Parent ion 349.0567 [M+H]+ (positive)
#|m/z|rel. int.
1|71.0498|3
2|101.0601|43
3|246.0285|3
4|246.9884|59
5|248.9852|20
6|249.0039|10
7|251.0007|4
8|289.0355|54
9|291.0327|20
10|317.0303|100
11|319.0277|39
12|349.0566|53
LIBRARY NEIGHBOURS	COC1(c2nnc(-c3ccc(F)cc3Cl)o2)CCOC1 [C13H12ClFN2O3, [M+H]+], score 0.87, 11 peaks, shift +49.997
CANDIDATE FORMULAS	C14H12ClF3N2O3 (+1.6 ppm), C10H13F5N4S2 (-2.2 ppm), C19H18Cl2S (-3.5 ppm), C14H15Cl2F5 (+6.7 ppm); 132 CHNOPSFCl formulas within 10 ppm
FORMULA	C14H12ClF3N2O3
FRAGMENTS	317.0303 C13H9ClF3N2O2+; 289.0355 C12H9ClF3N2O+; 249.0039 C9H5ClF3N2O+; 246.9884 C9H3ClF3N2O+; 101.0601 C5H9O2+
SMILES	COC1(c2nnc(-c3ccc(C(F)(F)F)cc3Cl)o2)CCOC1
INSTRUMENT	Bruker timsTOF Pro 2
COLLISION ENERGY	20 eV
CCS	174.1
